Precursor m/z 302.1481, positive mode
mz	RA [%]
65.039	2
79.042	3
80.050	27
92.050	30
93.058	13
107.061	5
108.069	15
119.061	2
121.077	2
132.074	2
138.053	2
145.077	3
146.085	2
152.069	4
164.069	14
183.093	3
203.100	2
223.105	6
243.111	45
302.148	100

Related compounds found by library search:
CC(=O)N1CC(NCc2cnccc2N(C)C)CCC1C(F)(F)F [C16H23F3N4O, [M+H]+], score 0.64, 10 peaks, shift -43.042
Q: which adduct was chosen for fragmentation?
[M+H]+
Neutral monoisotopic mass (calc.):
301.1402
State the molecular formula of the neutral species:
C14H18F3N3O
Can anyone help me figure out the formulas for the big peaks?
243.111 C12H14F3N2+, 223.105 C9H14F3N2O+, 164.069 C7H9F3N+, 152.069 C6H9F3N+, 108.069 C6H8N2+, 93.058 C6H7N+, 92.050 C6H6N+, 80.050 C5H6N+
DBE:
6
Give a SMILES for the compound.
CC(=O)NC1CCC(C(F)(F)F)N(Cc2ccncc2)C1
MS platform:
Bruker timsTOF Pro 2
Collision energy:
20/40/60 eV combined
Collision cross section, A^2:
166.8
